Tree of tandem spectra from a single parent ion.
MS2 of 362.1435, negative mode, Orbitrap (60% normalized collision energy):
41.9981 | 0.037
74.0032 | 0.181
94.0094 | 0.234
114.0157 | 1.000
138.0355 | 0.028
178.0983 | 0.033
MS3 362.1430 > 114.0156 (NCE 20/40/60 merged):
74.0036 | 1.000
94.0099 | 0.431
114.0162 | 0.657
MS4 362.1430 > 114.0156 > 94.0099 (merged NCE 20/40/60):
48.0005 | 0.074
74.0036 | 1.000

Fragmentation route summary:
C17H18F2N5O2- -(C12H16N4O2)-> C5H2F2N- -(FH)-> C5HFN-
{"adduct": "[M-H]-", "formula": "C17H19F2N5O2", "smiles": "O=C(NC(C)c1c(F)cncc1F)N1CCc2nn(CC)c(=O)cc2C1"}
